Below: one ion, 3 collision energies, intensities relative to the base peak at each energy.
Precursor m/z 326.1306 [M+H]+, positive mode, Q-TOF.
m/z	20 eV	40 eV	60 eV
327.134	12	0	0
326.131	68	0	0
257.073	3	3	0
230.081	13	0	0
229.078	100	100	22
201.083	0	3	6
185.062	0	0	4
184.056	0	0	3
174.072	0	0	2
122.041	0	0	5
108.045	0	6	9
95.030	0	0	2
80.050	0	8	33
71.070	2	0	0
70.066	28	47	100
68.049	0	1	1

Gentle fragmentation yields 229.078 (C13H10FN2O+) as the main ion, while stronger fragmentation makes 70.066 (C4H8N+) the main ion.
Interpreted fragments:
229.078 C13H10FN2O+, 80.050 C5H6N+, 70.066 C4H8N+
Determine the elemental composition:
C18H16FN3O2
Structure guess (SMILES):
O=C(Nc1ccc2nc(-c3ccc(F)cc3)oc2c1)C1CCCN1
